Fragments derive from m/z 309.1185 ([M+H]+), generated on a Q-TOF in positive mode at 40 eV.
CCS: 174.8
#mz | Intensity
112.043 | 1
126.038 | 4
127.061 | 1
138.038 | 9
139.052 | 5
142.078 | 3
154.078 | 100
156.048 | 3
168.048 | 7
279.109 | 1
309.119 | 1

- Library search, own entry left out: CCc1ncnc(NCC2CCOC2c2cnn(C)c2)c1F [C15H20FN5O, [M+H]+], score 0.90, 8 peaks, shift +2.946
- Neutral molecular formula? C14H17FN4OS
- Looking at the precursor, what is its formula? C14H18FN4OS+
- Assign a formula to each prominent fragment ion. 168.048 C8H10NOS+, 154.078 C7H9FN3+, 138.038 C7H8NS+
- SMILES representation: CCc1ncnc(NCCc2nc3c(s2)COCC3)c1F
